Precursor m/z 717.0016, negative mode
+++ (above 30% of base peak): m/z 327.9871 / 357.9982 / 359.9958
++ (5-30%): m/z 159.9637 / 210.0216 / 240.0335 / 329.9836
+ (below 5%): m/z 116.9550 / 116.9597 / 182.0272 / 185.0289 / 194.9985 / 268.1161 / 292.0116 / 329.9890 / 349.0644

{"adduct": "[2M-H]-", "neutral_mass": "359.0053", "formula": "C14H14ClNO4S2", "fragments": "357.9982 C14H13ClNO4S2-, 327.9871 C13H11ClNO3S2-, 292.0116 C13H10NO3S2-, 240.0335 C10H10NO4S-, 210.0216 C9H8NO3S-, 159.9637 C5H3ClNOS-", "rdbe": "8", "groups": "amide; sulfone; alcohol; benzene ring; thiophene; aryl chloride", "smiles": "O=C(NCc1ccc(S(=O)(=O)CCO)cc1)c1ccc(Cl)s1", "name": "5-chloro-N-{[4-(2-hydroxyethanesulfonyl)phenyl]methyl}thiophene-2-carboxamide", "instrument": "Bruker timsTOF Pro 2", "collision_energy": "20/40/60 eV combined", "ccs": "246.2"}
